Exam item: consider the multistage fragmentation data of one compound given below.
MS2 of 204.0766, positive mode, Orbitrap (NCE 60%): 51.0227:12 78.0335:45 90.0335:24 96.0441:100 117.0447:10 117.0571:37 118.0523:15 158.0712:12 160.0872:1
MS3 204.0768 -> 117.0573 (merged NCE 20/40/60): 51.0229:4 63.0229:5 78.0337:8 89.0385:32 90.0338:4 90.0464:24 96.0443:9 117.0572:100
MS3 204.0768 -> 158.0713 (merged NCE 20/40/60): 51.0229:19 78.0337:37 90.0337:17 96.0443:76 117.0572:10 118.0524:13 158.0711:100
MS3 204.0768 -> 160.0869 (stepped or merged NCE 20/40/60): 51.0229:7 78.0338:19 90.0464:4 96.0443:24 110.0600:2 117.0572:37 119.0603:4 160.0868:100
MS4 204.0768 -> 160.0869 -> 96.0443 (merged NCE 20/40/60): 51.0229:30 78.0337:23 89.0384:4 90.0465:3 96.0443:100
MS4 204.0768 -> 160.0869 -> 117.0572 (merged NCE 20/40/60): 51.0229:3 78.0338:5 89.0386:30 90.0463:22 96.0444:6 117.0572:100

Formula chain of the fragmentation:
C10H10N3O2+ -(CH2O2)-> C9H8N3+
C10H10N3O2+ -(CO2)-> C9H10N3+ -(CH3N2)-> C8H7N+
The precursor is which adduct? [M+H]+
Formula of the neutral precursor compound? C10H9N3O2
Any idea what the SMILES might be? Cc1cc(C(=O)O)nn1-c1ccccn1
